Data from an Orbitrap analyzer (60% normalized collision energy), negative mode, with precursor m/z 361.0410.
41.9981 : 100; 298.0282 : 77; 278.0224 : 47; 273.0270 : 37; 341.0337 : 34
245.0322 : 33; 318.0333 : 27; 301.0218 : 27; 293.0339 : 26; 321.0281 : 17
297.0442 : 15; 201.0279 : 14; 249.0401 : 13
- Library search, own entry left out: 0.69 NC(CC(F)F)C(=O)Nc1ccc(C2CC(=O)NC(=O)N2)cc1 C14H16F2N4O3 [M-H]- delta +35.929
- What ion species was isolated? [M-H]-
- Formula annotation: C15H8F6N2O2
- What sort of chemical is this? Benzimidazoles / Phenylbenzimidazoles
- What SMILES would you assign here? c1(O)ccc(C(F)(F)F)cc1-n1c(=O)[nH]c2cc(C(F)(F)F)ccc21
